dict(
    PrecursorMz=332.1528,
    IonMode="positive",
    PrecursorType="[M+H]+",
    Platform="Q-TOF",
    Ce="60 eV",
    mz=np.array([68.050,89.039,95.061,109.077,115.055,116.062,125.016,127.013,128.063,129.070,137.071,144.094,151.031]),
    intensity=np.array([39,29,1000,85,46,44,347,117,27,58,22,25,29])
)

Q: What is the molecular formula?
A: C18H22ClN3O
Q: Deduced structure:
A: Cn1cc(CCC(=O)N2CCCC2Cc2ccccc2Cl)cn1
